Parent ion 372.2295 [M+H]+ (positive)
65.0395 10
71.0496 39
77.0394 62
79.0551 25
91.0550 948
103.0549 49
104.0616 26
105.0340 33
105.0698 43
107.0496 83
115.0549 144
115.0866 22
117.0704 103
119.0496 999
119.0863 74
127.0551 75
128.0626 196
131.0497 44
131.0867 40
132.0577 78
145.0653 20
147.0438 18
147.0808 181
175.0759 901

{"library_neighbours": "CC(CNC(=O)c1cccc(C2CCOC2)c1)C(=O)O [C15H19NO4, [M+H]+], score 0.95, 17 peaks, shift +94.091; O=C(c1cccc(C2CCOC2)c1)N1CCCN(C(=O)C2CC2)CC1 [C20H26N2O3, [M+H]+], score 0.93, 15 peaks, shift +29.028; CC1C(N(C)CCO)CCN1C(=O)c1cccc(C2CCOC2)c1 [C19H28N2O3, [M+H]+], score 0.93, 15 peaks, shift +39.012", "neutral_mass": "371.2209", "candidate_formulas": "C14H35ClN5O2P (+1.4 ppm), C21H29N3O3 (+3.6 ppm), C18H30F5NO (-6.8 ppm); 41 CHNOPSFCl formulas within 10 ppm", "formula": "C21H29N3O3", "fragments": "175.0759 C11H11O2+; 147.0808 C10H11O+; 128.0626 C10H8+; 119.0496 C8H7O+; 117.0704 C9H9+; 115.0549 C9H7+; 107.0496 C7H7O+; 91.0550 C7H7+", "diagnostic_ions": "91.0550 = benzyl/tropylium, 77.0394 = phenyl", "smiles": "CCN1CCN(C2CCN(C(=O)c3cccc(C4CCOC4)c3)CC2)C1=O", "instrument": "Bruker timsTOF Pro 2", "collision_energy": "60 eV"}
